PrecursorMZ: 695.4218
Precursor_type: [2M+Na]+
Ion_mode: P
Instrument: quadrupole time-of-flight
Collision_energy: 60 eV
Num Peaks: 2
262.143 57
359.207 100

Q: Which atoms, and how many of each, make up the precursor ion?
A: C34H56N8NaO6+
Q: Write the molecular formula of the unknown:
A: C17H28N4O3
Q: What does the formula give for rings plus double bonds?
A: 6
Q: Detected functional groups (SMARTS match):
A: amide; alcohol; piperidine
Q: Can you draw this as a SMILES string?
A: Cn1cnnc1CC1(O)CCCN(C(=O)COCC2CCCC2)C1
